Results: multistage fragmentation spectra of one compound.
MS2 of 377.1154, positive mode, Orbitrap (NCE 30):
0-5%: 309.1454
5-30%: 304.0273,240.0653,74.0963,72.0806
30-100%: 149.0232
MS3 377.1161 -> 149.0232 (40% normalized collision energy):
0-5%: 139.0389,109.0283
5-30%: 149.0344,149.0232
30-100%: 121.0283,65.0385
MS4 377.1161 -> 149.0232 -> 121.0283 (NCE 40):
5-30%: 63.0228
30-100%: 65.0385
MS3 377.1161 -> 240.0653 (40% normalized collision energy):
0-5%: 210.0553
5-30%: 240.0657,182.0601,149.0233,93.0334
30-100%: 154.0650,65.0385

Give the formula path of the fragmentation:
C18H21N2O5S+ -(C10H16N2O2S)-> C8H5O3+ -(CO)-> C7H5O2+
C18H21N2O5S+ -(C4H11NO2S)-> C14H10NO3+
adduct: [M+H]+
formula: C18H20N2O5S
smiles: CCN(CC)S(=O)(=O)c1ccc(NC(=O)c2ccc3c(c2)OCO3)cc1
